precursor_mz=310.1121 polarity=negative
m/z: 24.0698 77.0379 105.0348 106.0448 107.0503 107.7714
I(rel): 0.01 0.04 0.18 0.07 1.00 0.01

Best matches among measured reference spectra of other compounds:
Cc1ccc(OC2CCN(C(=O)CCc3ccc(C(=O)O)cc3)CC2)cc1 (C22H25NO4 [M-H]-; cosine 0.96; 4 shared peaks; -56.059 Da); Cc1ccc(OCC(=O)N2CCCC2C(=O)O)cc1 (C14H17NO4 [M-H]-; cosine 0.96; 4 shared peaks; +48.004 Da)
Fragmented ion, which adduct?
[M-H]-
Neutral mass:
311.1191
Formula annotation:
C15H21NO4S
Product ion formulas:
107.0503 C7H7O-; 106.0448 C4H10OS-; 105.0348 C7H5O-; 77.0379 C6H5-
Write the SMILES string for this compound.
Cc1ccc(OCCNC(=O)CC2CCS(=O)(=O)C2)cc1
Which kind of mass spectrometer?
Bruker timsTOF Pro 2
Which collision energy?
60 eV
CCS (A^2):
179.1
